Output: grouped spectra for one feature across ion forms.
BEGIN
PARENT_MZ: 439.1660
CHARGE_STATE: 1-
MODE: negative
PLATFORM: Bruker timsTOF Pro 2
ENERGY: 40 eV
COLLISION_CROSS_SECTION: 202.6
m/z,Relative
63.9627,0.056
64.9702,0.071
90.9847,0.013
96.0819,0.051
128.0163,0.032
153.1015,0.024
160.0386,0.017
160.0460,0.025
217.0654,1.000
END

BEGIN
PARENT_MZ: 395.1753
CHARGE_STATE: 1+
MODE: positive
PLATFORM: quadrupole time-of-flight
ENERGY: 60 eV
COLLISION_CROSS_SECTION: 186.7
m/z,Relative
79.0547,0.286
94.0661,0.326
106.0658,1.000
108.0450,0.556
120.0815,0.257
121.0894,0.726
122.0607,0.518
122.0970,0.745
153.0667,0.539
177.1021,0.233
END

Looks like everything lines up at 394.1678 from 439.1660 as [M+HCOO]-; 394.1680 from 395.1753 as [M+H]+ neutral.
Top-ranked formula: C18H26N4O4S
Major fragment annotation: from the [M+HCOO]- precursor, 217.0654 C8H13N2O3S-; 128.0163 C5H6NOS-; 96.0819 C6H10N-; 64.9702 HO2S-; 63.9627 O2S-
Common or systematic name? N8-methyl-N2-[2-methyl-2-(pyridin-4-yl)propyl]-5,5-dioxo-5lambda6-thia-2-azaspiro[3.4]octane-2,8-dicarboxamide
Candidate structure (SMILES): CNC(=O)C1CCS(=O)(=O)C12CN(C(=O)NCC(C)(C)c1ccncc1)C2
